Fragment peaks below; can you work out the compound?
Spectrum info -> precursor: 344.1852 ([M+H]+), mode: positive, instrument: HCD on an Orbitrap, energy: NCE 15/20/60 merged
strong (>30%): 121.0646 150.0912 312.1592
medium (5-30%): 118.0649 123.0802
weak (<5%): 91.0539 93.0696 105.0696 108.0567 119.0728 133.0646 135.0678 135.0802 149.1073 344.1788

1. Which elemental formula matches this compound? C20H25NO4
2. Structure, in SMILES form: COc1ccc(CCC(=O)NCC(OC)c2cccc(OC)c2)cc1
